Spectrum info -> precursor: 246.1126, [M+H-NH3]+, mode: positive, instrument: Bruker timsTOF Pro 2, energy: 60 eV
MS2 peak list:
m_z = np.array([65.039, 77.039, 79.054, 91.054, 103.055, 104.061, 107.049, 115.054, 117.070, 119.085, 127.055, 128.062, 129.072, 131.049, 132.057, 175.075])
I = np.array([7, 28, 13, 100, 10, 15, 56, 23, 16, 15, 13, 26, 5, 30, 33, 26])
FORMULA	C14H18N2O3
SMILES	CN(CC(N)=O)C(=O)c1cc2c(cc1O)CCCC2
NAME	2-[1-(3-hydroxy-5,6,7,8-tetrahydronaphthalen-2-yl)-N-methylformamido]acetamide
